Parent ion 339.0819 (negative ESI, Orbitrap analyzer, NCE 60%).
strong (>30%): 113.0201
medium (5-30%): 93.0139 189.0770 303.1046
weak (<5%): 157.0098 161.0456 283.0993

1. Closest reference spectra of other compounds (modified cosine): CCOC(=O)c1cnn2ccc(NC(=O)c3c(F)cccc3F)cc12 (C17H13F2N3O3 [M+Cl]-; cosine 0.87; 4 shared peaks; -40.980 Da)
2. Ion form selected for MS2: [M+Cl]-
3. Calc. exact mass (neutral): 304.1136
4. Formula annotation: C15H14F2N4O
5. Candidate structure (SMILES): O=C(Nc1cnc(N2CCCC2)nc1)c1cc(F)cc(F)c1
6. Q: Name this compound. 3,5-DIFLUORO-N-[2-(PYRROLIDIN-1-YL)PYRIMIDIN-5-YL]BENZAMIDE
